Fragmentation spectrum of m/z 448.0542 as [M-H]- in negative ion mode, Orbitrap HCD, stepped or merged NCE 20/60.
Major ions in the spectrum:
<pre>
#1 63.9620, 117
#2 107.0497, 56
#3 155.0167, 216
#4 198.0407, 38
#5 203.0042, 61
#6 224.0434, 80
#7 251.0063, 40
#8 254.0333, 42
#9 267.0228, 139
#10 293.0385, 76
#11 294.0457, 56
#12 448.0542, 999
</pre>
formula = C18H13F6N3O2S
name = Pyr10
smiles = Cc1ccc(S(=O)(=O)Nc2ccc(-n3nc(C(F)(F)F)cc3C(F)(F)F)cc2)cc1
